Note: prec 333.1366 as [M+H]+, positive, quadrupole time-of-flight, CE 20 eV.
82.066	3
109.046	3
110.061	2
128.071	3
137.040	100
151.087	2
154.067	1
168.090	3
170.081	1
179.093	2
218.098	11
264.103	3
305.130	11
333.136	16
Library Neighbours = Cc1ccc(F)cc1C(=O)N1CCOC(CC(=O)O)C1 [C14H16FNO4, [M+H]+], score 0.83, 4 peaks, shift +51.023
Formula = C16H17FN4O3
Precursor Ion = C16H18FN4O3+
Diagnostic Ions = 109.046 = fluorobenzyl
Rdbe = 10
Smiles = Cc1ccc(C(=O)NC2CC(C(=O)O)CC2n2ccnn2)cc1F
Name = (3R,4S)-3-(3-fluoro-4-methylbenzamido)-4-(1H-1,2,3-triazol-1-yl)cyclopentane-1-carboxylic acid
